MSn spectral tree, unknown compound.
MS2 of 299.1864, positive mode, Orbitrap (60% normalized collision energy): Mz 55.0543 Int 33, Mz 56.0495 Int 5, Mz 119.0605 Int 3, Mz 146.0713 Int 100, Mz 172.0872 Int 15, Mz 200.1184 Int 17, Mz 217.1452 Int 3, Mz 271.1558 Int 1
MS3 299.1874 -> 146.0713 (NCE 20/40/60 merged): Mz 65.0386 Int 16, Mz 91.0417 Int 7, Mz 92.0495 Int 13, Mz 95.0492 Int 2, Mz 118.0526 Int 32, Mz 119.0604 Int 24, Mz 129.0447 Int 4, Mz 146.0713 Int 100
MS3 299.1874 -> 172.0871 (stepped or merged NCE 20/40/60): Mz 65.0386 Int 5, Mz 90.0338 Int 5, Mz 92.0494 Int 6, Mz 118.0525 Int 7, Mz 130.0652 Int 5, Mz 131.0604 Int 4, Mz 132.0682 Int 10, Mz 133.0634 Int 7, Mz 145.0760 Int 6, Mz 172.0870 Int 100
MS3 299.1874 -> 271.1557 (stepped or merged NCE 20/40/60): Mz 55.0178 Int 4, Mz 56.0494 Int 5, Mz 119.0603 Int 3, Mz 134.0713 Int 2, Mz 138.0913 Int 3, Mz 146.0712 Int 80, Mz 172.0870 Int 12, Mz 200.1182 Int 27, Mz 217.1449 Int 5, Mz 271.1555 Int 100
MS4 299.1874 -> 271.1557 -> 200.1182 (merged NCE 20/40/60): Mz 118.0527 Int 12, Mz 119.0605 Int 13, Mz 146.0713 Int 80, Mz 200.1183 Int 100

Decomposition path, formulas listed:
C17H23N4O+ -(C9H15NO)-> C8H8N3+
C17H23N4O+ -(C7H13NO)-> C10H10N3+
C17H23N4O+ -(C2H4)-> C15H19N4O+ -(C3H5NO)-> C12H14N3+
The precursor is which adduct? [M+H]+. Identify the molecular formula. C17H22N4O. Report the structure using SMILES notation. [nH]1c(N2CCC(NC(=O)C3CCC3)CC2)nc2ccccc12.
